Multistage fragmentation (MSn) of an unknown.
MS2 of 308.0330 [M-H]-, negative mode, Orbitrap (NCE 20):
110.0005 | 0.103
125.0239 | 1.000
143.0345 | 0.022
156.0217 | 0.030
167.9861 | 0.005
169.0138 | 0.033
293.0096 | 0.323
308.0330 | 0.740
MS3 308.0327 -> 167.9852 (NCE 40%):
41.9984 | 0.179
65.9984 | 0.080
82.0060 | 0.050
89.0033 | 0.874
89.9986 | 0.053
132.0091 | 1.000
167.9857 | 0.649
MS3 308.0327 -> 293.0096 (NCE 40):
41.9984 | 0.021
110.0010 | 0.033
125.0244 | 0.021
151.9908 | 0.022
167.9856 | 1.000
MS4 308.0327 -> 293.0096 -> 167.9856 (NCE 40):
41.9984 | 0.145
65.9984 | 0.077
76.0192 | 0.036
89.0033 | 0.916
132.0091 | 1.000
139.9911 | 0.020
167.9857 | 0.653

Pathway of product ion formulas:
C14H11ClNO5- -(C7H8O3)-> C7H3ClNO2-
C14H11ClNO5- -(CH3)-> C13H8ClNO5- -(C6H5O3)-> C7H3ClNO2-
Formula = C14H12ClNO5
Smiles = c1oc(C(=O)Nc2ccc(OC)c(Cl)c2)cc(=O)c1OC
